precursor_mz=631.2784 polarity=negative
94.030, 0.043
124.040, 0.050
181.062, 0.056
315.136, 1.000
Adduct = [2M-H]-
Neutral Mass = 316.1423
Formula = C17H20N2O4
Smiles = COc1cc(=O)[nH]cc1C(=O)N(C)C(C)Cc1ccc(O)cc1
Instrument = Bruker timsTOF Pro 2
Collision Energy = stepped 20/40/60 eV
Ccs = 246.5
